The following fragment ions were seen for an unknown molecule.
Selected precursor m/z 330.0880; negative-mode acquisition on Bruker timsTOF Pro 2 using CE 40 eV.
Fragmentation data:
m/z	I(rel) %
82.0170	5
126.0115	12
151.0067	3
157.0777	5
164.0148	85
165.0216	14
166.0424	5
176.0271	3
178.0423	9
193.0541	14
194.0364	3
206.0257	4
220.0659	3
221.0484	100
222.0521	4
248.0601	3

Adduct [M-H]- -> M = 330.0880 + 1.0073 = 331.0953 Da
A 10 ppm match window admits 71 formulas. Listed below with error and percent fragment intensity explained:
C9H11F2N9O3 0.0 ppm, 100%
C14H14ClN7O +1.3 ppm, 100%
C13H14N7O2P +1.9 ppm, 100%
C12H13N9OS -3.3 ppm, 100%
C12H10FN9O2 +3.4 ppm, 100%
While C14H14ClN7O and C9H11F2N9O3 explain an equal share of the peaks, the assignment goes to C14H14ClN7O (+1.3 ppm, RDBE 11).
Which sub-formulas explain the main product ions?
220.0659 C11H11ClN3-, loss of C3H2N4O
193.0541 C10H10ClN2-, loss of C4H3N5O
176.0271 C10H7ClN-, loss of C4H6N6O
157.0777 C10H9N2-, loss of C4H4ClN5O
Likely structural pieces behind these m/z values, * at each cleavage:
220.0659 *Nc1cnn(-c2cccc(Cl)c2)c1CC
193.0541 *Cc1c(*)cnn1-c1cccc(Cl)c1
What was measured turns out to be C(C(=O)Nc1cnn(-c2cccc(Cl)c2)c1CC)n1cnnn1, i.e. C14H14ClN7O.
